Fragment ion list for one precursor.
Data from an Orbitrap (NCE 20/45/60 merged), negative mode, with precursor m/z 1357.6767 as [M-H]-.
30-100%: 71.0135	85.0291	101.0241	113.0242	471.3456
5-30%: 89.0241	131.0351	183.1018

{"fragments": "471.3456 C30H47O4-, 113.0242 C5H5O3-, 101.0241 C4H5O3-, 85.0291 C4H5O2-, 71.0135 C3H3O2-", "formula": "C67H106O28", "rdbe": "15", "class": "Terpene glycosides", "groups": "carboxylic acid; ester; alcohol; glycoside", "smiles": "C1(O)COC(OC2C(OC3C(OC4CCC5(C)C(CCC6(C)C5CC=C5C7CC(C)(C)C(OC(=O)C(C)=CCCC(C)(O)C=C)CC7(C(=O)O)CCC56C)C4(C)C)OC(COC4OCC(O)C(O)C4O)C(O)C3OC3OCC(O)C(O)C3O)OC(CO)C(O)C2O)C(O)C1O"}
